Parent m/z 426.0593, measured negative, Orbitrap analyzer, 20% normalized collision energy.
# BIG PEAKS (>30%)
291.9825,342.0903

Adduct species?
[M+Cl]-
Best-fit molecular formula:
C18H22BrN3O2
Propose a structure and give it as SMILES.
c1nccn1CC1CC(O)C(NC(=O)CCc2cccc(Br)c2)C1
